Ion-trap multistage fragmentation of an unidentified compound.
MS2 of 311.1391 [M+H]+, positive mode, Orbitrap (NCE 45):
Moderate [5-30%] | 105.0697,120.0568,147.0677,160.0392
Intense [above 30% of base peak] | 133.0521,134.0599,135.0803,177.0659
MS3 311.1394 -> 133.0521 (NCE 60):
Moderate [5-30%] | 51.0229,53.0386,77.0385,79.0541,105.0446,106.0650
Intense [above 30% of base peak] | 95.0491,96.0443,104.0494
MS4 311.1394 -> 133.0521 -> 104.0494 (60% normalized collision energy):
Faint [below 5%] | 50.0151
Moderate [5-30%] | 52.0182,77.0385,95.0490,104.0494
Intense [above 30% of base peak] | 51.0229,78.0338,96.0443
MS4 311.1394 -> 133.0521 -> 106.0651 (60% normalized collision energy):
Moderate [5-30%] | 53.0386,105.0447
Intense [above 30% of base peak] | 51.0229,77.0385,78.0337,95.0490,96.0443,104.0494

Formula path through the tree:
C18H19N2O3+ -(C10H12NO2)-> C8H7NO+ -(CHO)-> C7H6N+
formula: C18H18N2O3
smiles: COc1ccc(CCNC(=O)c2cc3nc(C)ccc3o2)cc1
